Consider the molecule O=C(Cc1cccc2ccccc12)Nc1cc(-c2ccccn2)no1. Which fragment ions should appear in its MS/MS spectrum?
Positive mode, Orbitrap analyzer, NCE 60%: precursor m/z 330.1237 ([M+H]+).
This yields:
Big peaks [above 30% of base peak]: 96.0443 / 141.0700 [C11H9+]. Mid-size peaks [5-30%]: 78.0338 [C5H4N+] / 119.0604 [C7H7N2+] / 121.0397 / 145.0398 [C8H5N2O+]. Small peaks [below 5%]: 107.0603 / 117.0448 [C7H5N2+] / 120.0557 / 162.0665 [C8H8N3O+].
